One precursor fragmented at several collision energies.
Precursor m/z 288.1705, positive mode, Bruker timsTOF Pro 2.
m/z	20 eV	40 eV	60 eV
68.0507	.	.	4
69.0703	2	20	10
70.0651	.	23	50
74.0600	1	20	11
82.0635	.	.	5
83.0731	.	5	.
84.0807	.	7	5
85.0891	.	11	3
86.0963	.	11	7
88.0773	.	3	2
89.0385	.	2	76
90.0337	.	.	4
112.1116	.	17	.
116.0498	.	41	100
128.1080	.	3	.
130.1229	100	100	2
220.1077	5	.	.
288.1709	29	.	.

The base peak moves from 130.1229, C7H16NO+, at the lowest energy to 116.0498, C8H6N+, at the highest.
Adduct	[M+H]+
Formula	C16H21N3O2
Smiles	CCC1(C)CN(C(=O)NCc2ccc(C#N)cc2)CCO1
Name	N-[(4-cyanophenyl)methyl]-2-ethyl-2-methylmorpholine-4-carboxamide
